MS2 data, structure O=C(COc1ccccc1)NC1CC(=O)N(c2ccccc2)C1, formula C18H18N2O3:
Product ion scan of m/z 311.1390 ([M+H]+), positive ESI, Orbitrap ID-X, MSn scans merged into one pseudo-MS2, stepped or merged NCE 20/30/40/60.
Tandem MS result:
Mass, int
51.023, 79
53.039, 25
77.038, 144
79.054, 26
91.054, 47
95.049, 174
104.049, 230
105.045, 61
105.070, 39
115.054, 70
117.057, 244
118.065, 25
130.065, 52
132.081, 238
160.076, 999
311.139, 72
